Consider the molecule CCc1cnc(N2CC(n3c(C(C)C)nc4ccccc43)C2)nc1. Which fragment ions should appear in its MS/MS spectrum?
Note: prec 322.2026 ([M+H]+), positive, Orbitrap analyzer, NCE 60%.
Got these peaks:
#1 (80.0491 2)
#2 (91.0538 5)
#3 (107.0600 3) (C6H7N2+)
#4 (125.0706 100)
#5 (134.0710 15) (C7H8N3+)
#6 (136.0867 5) (C7H10N3+)
#7 (147.0788 11) (C8H9N3+)
#8 (162.1024 19) (C9H12N3+)
#9 (187.1230 3) (C12H15N2+)
